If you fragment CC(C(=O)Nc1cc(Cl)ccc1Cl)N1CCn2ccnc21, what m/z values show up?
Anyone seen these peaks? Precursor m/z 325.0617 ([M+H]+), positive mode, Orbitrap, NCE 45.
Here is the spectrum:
(325.0614 5) [C14H15Cl2N4O+]  (188.0027 12) [C8H8Cl2N+]  (181.0288 2)  (136.0868 27) [C7H10N3+]  (122.0712 2) [C6H8N3+]  (110.0712 100) [C5H8N3+]  (109.0634 16) [C5H7N3+]
